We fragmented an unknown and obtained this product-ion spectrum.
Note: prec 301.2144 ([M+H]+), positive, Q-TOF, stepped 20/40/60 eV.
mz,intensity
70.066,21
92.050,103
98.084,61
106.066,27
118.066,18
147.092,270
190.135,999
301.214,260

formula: C16H24N6
smiles: CCn1c(C)nnc1CN1CCN(Cc2ccncc2)CC1
